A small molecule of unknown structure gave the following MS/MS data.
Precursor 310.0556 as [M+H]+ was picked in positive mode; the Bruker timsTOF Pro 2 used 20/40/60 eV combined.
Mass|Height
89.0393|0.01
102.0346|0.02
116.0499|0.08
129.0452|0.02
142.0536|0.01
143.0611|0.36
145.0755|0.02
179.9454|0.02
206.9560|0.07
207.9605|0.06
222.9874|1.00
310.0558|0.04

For [M+H]+ the neutral molecule weighs 310.0556 - 1.0073 = 309.0483.
Allowing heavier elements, C13H16BrN3O fits at +2.1 ppm (RDBE 7).
Reading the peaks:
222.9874 C9H8BrN2+, loss of C4H9NO
206.9560 C8H4BrN2+, loss of C5H13NO
143.0611 C9H7N2+, loss of C4H10BrNO
116.0499 C8H6N+, loss of C5H11BrN2O
Final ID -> CC(C)NC(=O)CN(C)c1ccc(C#N)cc1Br | C13H16BrN3O
